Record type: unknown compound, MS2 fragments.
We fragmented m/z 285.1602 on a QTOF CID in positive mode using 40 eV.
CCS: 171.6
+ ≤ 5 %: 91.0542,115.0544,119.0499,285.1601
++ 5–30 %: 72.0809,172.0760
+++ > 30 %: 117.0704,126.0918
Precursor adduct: [M+H-H2O]+. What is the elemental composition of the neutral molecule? C17H22N2O3. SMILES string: Cc1ccc(-c2cnc(CCC(=O)N(C)C(C)CO)o2)cc1.
